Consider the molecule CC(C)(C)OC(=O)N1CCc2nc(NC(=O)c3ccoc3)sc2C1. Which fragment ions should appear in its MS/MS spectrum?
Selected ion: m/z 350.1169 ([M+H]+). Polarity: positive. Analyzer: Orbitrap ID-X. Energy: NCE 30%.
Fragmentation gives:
abundant: 294.0544 [C12H12N3O4S+]; 250.0643 [C11H12N3O2S+] | less abundant: 276.0438 [C12H10N3O3S+]; 221.0378 [C10H9N2O2S+]; 95.0124 [C5H3O2+] | low abundance: 350.1168 [C16H20N3O4S+]; 209.0376 [C9H9N2O2S+]; 182.0380 [C7H8N3OS+]
